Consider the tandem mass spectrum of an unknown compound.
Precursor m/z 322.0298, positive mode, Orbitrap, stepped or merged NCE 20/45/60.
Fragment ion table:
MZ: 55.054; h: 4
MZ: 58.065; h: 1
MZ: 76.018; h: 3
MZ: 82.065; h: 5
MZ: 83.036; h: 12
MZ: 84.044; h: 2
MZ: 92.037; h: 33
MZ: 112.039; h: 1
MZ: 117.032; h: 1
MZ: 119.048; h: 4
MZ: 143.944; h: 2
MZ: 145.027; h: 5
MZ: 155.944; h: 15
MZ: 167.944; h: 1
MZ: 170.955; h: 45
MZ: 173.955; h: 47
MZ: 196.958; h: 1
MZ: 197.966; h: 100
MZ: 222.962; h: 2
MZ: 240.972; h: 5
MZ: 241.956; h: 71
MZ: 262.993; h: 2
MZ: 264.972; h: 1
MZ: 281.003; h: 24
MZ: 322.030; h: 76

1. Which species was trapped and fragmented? [M+H]+
2. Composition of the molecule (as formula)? C12H12BrN5O
3. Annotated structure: CCC(CC#N)NC(=O)c1nnc2ccc(Br)cn12
